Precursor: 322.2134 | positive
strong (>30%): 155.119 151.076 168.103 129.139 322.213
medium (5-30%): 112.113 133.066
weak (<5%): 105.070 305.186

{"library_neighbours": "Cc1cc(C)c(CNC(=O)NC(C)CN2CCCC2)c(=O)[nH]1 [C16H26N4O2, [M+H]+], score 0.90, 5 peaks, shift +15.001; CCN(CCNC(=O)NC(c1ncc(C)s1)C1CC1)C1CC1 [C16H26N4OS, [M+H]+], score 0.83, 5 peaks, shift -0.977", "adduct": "[M+H]+", "formula": "C17H27N3O3", "precursor_ion": "C17H28N3O3+", "fragments": "168.103 C9H14NO2+, 155.119 C8H15N2O+, 151.076 C9H11O2+", "groups": "alcohol, secondary amine, urea, benzene ring", "smiles": "O=C(NCc1ccccc1OCCO)NCC1CCCCCN1", "instrument": "Bruker timsTOF Pro 2", "collision_energy": "20 eV", "ccs": "176.2"}
